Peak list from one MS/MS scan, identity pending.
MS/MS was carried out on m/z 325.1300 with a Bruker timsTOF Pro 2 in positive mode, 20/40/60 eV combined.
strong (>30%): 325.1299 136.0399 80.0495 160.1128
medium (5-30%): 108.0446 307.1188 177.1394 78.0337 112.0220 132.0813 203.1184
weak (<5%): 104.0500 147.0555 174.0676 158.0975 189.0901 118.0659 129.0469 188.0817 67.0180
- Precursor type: [M+H]+
- Anyone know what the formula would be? C17H16N4O3
- Annotated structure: CN(Cc1nc2ccccc2c(=O)[nH]1)C(=O)c1ccn(C)c(=O)c1
